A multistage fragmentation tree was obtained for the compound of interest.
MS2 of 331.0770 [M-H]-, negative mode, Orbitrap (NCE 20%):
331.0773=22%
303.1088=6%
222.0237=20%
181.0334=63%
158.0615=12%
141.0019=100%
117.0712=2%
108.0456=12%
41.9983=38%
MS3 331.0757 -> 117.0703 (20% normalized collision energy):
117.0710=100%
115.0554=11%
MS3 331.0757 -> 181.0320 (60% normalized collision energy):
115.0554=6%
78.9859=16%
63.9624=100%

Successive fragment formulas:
C16H15N2O4S- -(C7H6N2O4S)-> C9H9-
C16H15N2O4S- -(C7H6N2O2)-> C9H9O2S-
- What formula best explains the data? C16H16N2O4S
- Predicted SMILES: O=C(NOCc1cccnc1)C1CCS(=O)(=O)c2ccccc21
